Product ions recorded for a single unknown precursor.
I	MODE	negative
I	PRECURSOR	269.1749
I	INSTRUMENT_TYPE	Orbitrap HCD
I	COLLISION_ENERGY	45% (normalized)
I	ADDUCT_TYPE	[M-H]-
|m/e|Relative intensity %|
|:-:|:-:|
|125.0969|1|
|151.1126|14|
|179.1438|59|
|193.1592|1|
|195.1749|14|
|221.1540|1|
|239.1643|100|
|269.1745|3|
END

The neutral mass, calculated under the [M-H]- assumption, is 269.1749 + 1.0073 = 270.1822 Da.
Got 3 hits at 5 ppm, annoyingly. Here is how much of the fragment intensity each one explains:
C16H27FS +1.6 ppm, 0%
C8H23FN6O3 +2.3 ppm, 39%
C15H26O4 -3.5 ppm, 100%
C15H26O4 is favoured by the fragmentation data (-3.5 ppm; RDBE 3).
Fragment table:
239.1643 C14H23O3-, loss of formaldehyde (CH2O)
195.1749 C13H23O-, loss of C2H2O3
179.1438 C12H19O-, loss of C3H6O3
151.1126 C10H15O-, loss of C5H10O3
Chemotaxonomic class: Prenol lipids / Monoterpenoids
So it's C1CC(C)C(C(=O)O)C2(O)C1C(C)(C)CC2(C)CO, which fits C15H26O4.
